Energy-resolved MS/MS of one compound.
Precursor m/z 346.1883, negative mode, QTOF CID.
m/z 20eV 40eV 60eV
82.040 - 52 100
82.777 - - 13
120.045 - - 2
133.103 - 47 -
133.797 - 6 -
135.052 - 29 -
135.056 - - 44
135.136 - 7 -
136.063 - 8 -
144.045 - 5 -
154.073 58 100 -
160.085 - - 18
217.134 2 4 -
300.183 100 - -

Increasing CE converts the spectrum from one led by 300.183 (C16H22N5O-) to one led by 82.040 (C3H4N3-).
Q: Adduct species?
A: [M+HCOO]-
Q: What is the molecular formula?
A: C16H23N5O
Q: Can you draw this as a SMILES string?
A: Cc1cc(C)c(CCNC(=O)NCc2ncnn2C)c(C)c1
